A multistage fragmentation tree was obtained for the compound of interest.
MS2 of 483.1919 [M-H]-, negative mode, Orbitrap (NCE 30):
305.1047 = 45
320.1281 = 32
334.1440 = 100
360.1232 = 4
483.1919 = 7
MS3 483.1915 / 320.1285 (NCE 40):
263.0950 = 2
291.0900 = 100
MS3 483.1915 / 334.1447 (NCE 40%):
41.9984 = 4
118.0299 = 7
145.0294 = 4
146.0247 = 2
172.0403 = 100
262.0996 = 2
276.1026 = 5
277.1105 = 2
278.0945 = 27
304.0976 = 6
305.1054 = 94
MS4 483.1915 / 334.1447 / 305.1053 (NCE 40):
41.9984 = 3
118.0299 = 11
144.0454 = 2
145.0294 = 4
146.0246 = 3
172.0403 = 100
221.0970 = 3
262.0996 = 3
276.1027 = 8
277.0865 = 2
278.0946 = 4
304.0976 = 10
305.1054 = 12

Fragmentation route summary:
C29H27N2O5-, minus C9H9NO2 gives C20H18NO3-
C29H27N2O5-, minus C8H7NO2 gives C21H20NO3-, minus C2H5 gives C19H15NO3-
- Give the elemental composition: C29H28N2O5
- Which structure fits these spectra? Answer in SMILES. CCOc1ccc2c(c1)c(=O)c(C(=O)c1ccc(CC)cc1)cn2CC(=O)Nc1ccccc1OC
